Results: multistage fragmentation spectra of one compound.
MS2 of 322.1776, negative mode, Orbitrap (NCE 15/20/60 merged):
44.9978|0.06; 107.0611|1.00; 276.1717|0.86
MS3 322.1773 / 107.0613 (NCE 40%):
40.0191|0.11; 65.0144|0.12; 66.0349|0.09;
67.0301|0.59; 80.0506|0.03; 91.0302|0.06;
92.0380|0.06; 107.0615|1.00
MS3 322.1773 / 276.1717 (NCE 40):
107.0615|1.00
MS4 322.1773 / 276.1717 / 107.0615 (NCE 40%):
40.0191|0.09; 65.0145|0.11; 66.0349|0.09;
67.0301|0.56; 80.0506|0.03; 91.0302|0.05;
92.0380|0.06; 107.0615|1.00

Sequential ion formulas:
C16H24N3O4-, minus C10H17NO4 gives C6H7N2-
C16H24N3O4-, minus CH2O2 gives C15H22N3O2-, minus C9H15NO2 gives C6H7N2-
adduct: [M+HCOO]-
formula: C15H23N3O2
smiles: Cc1cc(NC(=O)NC2CC(C)(C)OC2(C)C)ccn1
